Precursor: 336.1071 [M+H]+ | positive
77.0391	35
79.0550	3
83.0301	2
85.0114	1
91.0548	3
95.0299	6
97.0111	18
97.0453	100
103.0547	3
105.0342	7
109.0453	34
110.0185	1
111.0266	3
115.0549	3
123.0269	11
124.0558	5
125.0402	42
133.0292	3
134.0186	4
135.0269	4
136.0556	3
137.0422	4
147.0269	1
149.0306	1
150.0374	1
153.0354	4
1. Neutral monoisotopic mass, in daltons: 335.0991
2. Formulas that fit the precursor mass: C7H14ClF4N9 (+0.4 ppm), C17H18FNO3S (+2.0 ppm), C10H18F4N3O3P (-7.1 ppm), C13H22Cl2F3NO (-9.6 ppm); 73 CHNOPSFCl formulas within 10 ppm
3. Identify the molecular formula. C17H18FNO3S
4. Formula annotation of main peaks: 125.0402 C7H6FO+, 97.0453 C6H6F+, 77.0391 C6H5+
5. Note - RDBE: 9
6. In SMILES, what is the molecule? c1sccc1C1CN(C(C(=O)O)c2ccccc2F)CC1CO
7. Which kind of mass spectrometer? Bruker timsTOF Pro 2
8. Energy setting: 60 eV
9. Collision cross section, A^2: 174.2
